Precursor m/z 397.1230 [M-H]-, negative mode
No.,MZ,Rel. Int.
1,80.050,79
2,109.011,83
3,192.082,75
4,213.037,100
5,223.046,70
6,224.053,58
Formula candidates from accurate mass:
C21H22N2O4S (+0.6 ppm), C15H27ClF4O3S (-0.7 ppm), C22H23FN2S2 (+4.0 ppm); 84 CHNOPSFCl formulas within 5 ppm
Give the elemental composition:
C21H22N2O4S
Q: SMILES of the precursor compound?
C(O)C1CN(C(=O)C(c2ccccc2)n2sc3ccccc3c2=O)CC1CO
Instrument:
Orbitrap ID-X
Which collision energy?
NCE 60%
